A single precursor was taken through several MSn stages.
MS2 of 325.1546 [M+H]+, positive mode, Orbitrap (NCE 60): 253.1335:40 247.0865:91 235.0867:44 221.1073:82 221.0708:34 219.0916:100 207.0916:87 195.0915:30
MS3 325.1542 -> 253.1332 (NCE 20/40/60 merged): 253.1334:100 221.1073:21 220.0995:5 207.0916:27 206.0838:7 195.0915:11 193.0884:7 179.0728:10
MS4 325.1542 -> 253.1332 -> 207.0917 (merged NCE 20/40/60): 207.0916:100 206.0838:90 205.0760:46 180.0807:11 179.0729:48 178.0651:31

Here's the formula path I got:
C19H21N2O3+ -(C3H4O2)-> C16H17N2O+ -(C2H6O)-> C14H11N2+
Question: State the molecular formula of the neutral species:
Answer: C19H20N2O3
Question: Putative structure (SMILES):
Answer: CCOC(=O)c1cnc2c(ccc3ccccc32)c1NCCOC
